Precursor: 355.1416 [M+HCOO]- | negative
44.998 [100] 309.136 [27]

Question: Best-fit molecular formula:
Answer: C17H18N4O2
Question: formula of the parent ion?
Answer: C18H19N4O4-
Question: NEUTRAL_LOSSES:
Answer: CH2O2 (formic acid from the adduct) to 309.136
Question: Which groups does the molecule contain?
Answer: amide, benzene ring, indole, pyrazole
Question: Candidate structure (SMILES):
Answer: Cc1cc2cc(CNC(=O)c3cnn4c3OCCC4)ccc2[nH]1
Question: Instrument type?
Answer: Orbitrap ID-X
Question: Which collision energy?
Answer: merged NCE 15/20/60
